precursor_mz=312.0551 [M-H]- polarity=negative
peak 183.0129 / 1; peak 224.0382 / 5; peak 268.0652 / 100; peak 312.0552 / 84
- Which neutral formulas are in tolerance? C13H15NO6S (+1.2 ppm), C13H13ClFN3O3 (-1.8 ppm), C8H10F3N5O5 (-3.3 ppm); 65 CHNOPSFCl formulas within 10 ppm
- What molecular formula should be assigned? C13H15NO6S
- Exercise: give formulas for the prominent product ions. 268.0652 C12H14NO4S-, 224.0382 C10H10NO3S-
- List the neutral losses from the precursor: CO2 (carbon dioxide) to 268.0652
- Write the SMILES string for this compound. O=C(O)C1CN(S(=O)(=O)c2cccc3c2OCC3)CCO1
- Instrument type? Bruker timsTOF Pro 2
- Energy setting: 20 eV
- Collision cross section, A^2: 161.8
